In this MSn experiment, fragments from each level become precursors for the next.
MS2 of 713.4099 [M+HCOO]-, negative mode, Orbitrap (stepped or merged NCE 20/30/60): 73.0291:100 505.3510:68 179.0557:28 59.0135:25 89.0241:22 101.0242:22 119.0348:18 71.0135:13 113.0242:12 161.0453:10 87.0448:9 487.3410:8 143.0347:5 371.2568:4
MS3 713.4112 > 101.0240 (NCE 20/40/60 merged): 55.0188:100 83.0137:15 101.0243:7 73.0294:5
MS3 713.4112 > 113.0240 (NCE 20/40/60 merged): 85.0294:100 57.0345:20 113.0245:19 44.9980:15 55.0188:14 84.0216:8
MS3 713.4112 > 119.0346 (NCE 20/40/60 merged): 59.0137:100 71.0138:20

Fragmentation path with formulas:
C37H61O13- -(C33H56O10)-> C4H5O3-
C37H61O13- -(C32H56O10)-> C5H5O3-
C37H61O13- -(C33H54O9)-> C4H7O4-
Formula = C36H60O11
Smiles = CC(CCC(O)C(C)(C)O)C1CCC2(C)C3CCC4C(C)(C(=O)OC5OC(CO)C(O)C(O)C5O)C(O)CC(O)C45CC35CCC12C
